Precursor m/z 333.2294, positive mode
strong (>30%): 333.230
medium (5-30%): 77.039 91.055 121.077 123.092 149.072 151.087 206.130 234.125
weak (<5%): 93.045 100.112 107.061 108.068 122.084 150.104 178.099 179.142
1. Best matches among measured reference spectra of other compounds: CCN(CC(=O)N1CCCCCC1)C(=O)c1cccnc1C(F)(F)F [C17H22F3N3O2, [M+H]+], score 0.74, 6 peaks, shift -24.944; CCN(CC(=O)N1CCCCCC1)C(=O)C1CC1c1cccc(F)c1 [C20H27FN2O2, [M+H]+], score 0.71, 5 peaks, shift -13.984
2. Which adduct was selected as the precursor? [M+H]+
3. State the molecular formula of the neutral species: C18H28N4O2
4. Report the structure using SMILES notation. CCc1cc(C(=O)N(CC)CC(=O)N2CCCCCC2)c(C)nn1
5. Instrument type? Bruker timsTOF Pro 2
6. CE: 20/40/60 eV combined
7. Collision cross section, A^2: 183.3
